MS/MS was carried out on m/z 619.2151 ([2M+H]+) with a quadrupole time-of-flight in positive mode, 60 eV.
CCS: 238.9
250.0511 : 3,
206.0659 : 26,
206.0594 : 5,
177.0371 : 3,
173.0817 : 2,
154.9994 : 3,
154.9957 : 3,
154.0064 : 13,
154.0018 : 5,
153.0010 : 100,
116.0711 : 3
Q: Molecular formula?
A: C15H19NO4S
Q: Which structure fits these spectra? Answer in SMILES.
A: CC(C)S(=O)c1ccc(C(=O)N2CCCC2C(=O)O)cc1
Q: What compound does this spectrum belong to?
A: 1-[4-(propane-2-sulfinyl)benzoyl]pyrrolidine-2-carboxylic acid
